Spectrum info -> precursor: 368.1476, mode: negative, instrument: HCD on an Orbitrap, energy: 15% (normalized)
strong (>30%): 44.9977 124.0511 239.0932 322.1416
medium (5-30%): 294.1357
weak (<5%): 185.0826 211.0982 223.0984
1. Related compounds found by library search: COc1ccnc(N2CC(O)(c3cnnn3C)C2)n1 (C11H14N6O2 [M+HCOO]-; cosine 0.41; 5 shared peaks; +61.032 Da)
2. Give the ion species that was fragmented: [M+HCOO]-
3. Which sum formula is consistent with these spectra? C16H17N7O
4. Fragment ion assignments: 322.1416 C16H16N7O-, 239.0932 C13H11N4O-, 124.0511 C5H6N3O-
5. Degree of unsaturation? 12
6. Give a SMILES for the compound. Cc1cc(N2CC(O)(c3cnnn3C)C2)nc(-c2ccccn2)n1
